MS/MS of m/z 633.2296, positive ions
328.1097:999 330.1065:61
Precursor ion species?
[2M+Na]+
Which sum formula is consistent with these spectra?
C15H19N3O2S
Instrument:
Bruker timsTOF Pro 2
Which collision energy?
20 eV
CCS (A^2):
237.3
